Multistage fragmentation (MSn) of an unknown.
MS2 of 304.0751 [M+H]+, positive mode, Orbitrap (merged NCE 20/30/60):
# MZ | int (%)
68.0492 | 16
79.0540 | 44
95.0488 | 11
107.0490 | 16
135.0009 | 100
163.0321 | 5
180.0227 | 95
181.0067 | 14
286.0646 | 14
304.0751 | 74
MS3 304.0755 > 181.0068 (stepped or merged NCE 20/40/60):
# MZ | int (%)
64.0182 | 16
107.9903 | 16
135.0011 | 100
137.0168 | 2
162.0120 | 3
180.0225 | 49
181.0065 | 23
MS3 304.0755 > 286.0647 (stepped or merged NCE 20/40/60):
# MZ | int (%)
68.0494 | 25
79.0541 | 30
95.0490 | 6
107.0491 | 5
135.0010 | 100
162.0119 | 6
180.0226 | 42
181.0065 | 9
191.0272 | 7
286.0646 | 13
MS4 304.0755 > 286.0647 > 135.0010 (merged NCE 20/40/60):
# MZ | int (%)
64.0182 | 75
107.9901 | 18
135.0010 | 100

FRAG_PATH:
C14H14N3O3S+ -(H2O)-> C14H12N3O2S+ -(C8H9NO2)-> C6H3N2S+
Neutral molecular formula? C14H13N3O3S. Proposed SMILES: O=C(O)C1CC2CCC1N2C(=O)c1ncnc2ccsc12.
